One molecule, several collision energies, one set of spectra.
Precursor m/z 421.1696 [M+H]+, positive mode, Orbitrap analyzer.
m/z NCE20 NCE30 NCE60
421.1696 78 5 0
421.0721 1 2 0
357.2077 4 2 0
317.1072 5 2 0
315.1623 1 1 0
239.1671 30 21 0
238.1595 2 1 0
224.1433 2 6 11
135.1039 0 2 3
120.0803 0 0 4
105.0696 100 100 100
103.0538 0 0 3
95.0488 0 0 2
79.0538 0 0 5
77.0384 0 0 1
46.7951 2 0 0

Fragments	239.1671 C17H21N+, 224.1433 C16H18N+, 105.0696 C8H9+
Formula	C23H24N4O2S
Smiles	n1cn2cccc(S(=O)(=O)N(Cc3ccccc3C)c3ccc(C(C)C)cc3)c2n1
